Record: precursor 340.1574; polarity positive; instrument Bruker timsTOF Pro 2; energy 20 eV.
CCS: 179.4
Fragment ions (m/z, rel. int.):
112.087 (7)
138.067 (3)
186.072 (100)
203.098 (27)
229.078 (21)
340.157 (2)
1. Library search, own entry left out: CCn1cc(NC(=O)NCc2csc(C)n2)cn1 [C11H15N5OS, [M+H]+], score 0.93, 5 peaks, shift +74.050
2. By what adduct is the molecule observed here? [M+H]+
3. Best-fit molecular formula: C18H18FN5O
4. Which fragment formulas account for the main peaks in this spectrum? 229.078 C13H10FN2O+; 203.098 C12H12FN2+; 186.072 C12H9FN+; 138.067 C6H8N3O+; 112.087 C5H10N3+
5. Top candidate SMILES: Cc1nn(C)cc1NC(=O)NC(c1cccc(F)c1)c1ccccn1
